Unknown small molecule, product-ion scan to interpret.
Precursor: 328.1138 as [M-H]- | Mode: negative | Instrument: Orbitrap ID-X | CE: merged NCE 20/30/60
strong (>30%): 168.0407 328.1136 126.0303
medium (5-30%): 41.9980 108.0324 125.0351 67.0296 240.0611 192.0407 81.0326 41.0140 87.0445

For [M-H]- the neutral molecule weighs 328.1138 + 1.0073 = 329.1211.
Q: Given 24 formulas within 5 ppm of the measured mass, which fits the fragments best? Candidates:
C14H20FN3O3S +0.4 ppm, 100%
C9H21ClFN7OS +3.0 ppm, 64%
C8H21FN7O2PS +3.5 ppm, 96%
C13H19N3O7 -3.7 ppm, 100%
C9H15F4N7O2 -3.8 ppm, 61%
Fragment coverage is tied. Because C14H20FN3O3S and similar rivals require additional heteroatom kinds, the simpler C13H19N3O7 is chosen (-3.7 ppm; RDBE 6).
Main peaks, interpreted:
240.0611 C9H10N3O5-, loss of C4H8O2
192.0407 C8H6N3O3-, loss of C5H12O4
168.0407 C6H6N3O3-, loss of C7H12O4
126.0303 C4H4N3O2-, loss of C9H14O5
125.0351 C5H5N2O2-, loss of C8H13NO5
108.0324 C5H4N2O-, loss of C8H14NO6
81.0326 C3H3N3-, loss of C10H15O7
67.0296 C3H3N2-, loss of C10H15NO7
41.9980 CNO-, loss of C12H18N2O6; cyanate
Matched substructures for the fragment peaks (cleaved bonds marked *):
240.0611 *CC1OC(n2ccc(NO)nc2=O)C(O)C1O
168.0407 *C(O)C(*)n1ccc(NO)nc1=O
126.0303 *n1ccc(NO)nc1=O
Identified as CC(C)C(=O)OCC1OC(n2ccc(NO)nc2=O)C(O)C1O (molecular formula C13H19N3O7).
Class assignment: Pyrimidine nucleosides
